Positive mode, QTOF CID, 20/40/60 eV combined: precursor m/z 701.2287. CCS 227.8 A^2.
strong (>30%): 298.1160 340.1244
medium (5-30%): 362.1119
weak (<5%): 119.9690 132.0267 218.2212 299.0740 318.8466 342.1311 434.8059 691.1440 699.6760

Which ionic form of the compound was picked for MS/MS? [2M+Na]+. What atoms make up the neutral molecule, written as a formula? C16H16F3N3O2. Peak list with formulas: 298.1160 C14H15F3N3O+. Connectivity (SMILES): CC(=O)N1CCCC(c2noc(-c3ccc(F)c(C(F)F)c3)n2)C1.
